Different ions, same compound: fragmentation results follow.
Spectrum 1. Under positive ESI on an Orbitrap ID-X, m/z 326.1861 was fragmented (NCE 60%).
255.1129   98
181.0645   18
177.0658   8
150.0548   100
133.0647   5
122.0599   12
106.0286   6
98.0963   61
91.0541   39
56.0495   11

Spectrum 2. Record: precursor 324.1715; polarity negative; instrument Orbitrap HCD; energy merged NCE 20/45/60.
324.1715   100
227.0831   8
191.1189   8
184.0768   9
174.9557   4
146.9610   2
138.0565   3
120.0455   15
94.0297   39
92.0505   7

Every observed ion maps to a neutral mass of 325.1788 from 326.1861 as [M+H]+, 325.1788 from 324.1715 as [M-H]-.
1. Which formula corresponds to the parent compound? C19H23N3O2
2. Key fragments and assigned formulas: from the [M+H]+ precursor, 255.1129 C15H15N2O2+; 150.0548 C8H8NO2+; 122.0599 C7H8NO+; 98.0963 C6H12N+; 91.0541 C7H7+
3. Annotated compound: N-BENZYL-6-OXO-1-[2-(PYRROLIDIN-1-YL)ETHYL]-1,6-DIHYDROPYRIDINE-3-CARBOXAMIDE
4. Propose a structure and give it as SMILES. O=C(NCc1ccccc1)c1ccc(=O)n(CCN2CCCC2)c1
